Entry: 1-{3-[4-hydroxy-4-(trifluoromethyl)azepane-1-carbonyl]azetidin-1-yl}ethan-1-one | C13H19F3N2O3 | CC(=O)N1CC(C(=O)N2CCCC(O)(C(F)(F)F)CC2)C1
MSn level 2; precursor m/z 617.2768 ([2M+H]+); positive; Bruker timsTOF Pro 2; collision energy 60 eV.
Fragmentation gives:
# Product m/z;RelativeIntensity;ion
196.0957;100;C10H14NO3+
268.1162;91;
238.1056;26;C10H15F3NO2+
184.0954;6;C7H13F3NO+
210.0741;5;C8H11F3NO2+
267.1319;4;C11H18F3N2O2+
166.0848;3;C7H11F3N+
